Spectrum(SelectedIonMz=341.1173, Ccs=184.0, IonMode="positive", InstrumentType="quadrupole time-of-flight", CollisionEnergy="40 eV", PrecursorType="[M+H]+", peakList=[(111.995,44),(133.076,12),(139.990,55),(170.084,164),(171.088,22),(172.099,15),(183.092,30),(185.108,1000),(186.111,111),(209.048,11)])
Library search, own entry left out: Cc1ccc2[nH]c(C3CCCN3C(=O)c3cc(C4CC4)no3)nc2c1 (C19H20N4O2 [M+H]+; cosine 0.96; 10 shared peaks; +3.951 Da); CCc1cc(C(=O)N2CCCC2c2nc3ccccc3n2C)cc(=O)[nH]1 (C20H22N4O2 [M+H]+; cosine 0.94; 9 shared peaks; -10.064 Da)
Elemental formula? C18H17ClN4O
Q: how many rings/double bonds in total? 12
SMILES: Cc1ccc2[nH]c(C3CCCN3C(=O)c3ccc(Cl)cn3)nc2c1
